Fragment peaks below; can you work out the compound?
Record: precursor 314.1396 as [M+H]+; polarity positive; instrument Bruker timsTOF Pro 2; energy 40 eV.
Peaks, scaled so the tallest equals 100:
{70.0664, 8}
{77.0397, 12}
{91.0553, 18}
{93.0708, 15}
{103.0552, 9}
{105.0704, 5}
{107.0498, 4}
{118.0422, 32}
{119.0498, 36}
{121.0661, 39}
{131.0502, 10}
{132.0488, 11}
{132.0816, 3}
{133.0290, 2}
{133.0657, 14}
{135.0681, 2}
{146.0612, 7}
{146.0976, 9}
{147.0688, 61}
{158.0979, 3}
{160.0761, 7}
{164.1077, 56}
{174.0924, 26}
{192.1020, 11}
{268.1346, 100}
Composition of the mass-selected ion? C18H20NO4+. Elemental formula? C18H19NO4. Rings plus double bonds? 10. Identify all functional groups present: carboxylic acid; tertiary amine; benzene ring. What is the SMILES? O=C(O)C1c2ccccc2OCCN1CCOc1ccccc1.
